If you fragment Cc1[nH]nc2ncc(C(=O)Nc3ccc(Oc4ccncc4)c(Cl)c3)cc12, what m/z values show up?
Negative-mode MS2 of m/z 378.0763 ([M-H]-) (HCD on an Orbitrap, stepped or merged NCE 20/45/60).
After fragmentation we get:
Product m/z	41.9981	42.0097	94.0293	132.0561	134.0971	166.9773	167.9851	245.0117	300.0414	310.1117	378.0762
Relative	2.3	2.9	2.1	10.6	3.2	2.5	56.3	12.5	28.8	11.5	100.0
ion	CNO-	-	C5H4NO-	C7H6N3-	-	-	C7H3ClNO2-	C12H6ClN2O2-	C14H9ClN4O2-	-	C19H13ClN5O2-
